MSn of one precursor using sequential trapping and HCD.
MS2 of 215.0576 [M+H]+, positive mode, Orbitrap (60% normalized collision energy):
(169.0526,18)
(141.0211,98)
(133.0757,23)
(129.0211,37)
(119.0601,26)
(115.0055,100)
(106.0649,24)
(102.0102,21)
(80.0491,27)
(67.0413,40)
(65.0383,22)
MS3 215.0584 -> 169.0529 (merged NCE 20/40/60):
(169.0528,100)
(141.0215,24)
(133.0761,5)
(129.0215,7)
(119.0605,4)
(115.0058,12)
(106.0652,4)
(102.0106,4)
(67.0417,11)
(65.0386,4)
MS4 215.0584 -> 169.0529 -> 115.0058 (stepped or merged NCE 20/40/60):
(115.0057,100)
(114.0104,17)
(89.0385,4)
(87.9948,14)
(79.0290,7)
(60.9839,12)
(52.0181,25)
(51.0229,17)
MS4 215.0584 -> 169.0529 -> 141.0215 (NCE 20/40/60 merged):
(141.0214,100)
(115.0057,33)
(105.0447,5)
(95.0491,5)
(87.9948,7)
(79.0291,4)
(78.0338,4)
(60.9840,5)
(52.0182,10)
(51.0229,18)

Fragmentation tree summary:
C9H12ClN2O2+ -(CH2O2)-> C8H10ClN2+ -(C4H6)-> C4H4ClN2+
C9H12ClN2O2+ -(CH2O2)-> C8H10ClN2+ -(C2H4)-> C6H6ClN2+
Give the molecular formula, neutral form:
C9H11ClN2O2
Tentative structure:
CC(C(=O)O)n1cc(Cl)c(C2CC2)n1
